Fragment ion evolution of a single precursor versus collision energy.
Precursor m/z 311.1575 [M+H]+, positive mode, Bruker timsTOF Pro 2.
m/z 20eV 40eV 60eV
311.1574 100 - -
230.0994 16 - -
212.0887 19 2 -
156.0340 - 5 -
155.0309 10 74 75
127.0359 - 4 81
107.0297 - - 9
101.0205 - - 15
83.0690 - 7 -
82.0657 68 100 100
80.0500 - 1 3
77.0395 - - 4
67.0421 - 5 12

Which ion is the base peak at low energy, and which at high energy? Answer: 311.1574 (C16H21F2N2O2+) and 82.0657 (C5H8N+), respectively.
fragments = 230.0994 C11H14F2NO2+, 212.0887 C11H12F2NO+, 155.0309 C8H5F2O+, 127.0359 C7H5F2+, 82.0657 C5H8N+, 67.0421 C4H5N+
formula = C16H20F2N2O2
smiles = Cc1cc(F)c(C(=O)N2CC(C)OC3(CCNC3)C2)cc1F
